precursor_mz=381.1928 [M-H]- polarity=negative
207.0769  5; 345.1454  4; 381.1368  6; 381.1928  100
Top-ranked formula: C21H26N4O3
Elemental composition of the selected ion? C21H25N4O3-
What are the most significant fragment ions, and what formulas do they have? 207.0769 C10H11N2O3-
rdbe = 11
Report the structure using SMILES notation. COc1cccc(C(=O)NCC(=O)NCC2CCN(c3ccncc3)CC2)c1
Which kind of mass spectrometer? Orbitrap ID-X
Energy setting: NCE 20
